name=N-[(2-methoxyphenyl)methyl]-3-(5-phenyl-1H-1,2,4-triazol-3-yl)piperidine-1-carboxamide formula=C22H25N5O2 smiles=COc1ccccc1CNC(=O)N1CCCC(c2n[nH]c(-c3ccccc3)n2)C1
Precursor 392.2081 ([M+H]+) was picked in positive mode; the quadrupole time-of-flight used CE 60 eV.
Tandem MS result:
[
91.0546=100 <C7H7+>
212.1188=27 <C13H14N3+>
200.1190=25 <C12H14N3+>
104.0499=21 <C7H6N+>
121.0652=14 <C8H9O+>
158.0718=13 <C9H8N3+>
198.1031=13 <C12H12N3+>
172.0876=12 <C10H10N3+>
210.1033=12 <C13H12N3+>
184.0875=8 <C11H10N3+>
159.0794=7
196.0875=7 <C12H10N3+>
255.1249=7 <C14H15N4O+>
93.0701=7 <C7H9+>
227.1303=4 <C13H15N4+>
146.0714=4 <C8H8N3+>
77.0391=4 <C6H5+>
197.0948=3
109.0764=3 <C6H9N2+>
160.0872=3 <C9H10N3+>
]
Collision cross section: 189.5
